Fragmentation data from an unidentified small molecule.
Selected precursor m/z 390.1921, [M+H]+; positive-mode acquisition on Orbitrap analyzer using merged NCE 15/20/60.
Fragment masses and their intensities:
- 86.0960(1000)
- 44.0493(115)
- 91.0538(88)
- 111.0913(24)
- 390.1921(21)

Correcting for [M+H]+, the parent compound comes out at 390.1921 - 1.0073 = 389.1848 Da.
38 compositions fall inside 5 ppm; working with C22H23N5O2 (-0.9 ppm; RDBE 14).
Top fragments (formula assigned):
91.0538 C7H7+, loss of C15H17N5O2; benzyl/tropylium
86.0960 C5H12N+, loss of C17H12N4O2
44.0493 C2H6N+, loss of C20H18N4O2
Cleavage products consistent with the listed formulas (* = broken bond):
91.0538 *Cc1ccccc1
86.0960 *C(N)CC(C)C
Formula C22H23N5O2 - structure n1(Cc2ccccc2)nc(-c2nc(C(N)CC(C)C)no2)c2ccccc2c1=O.
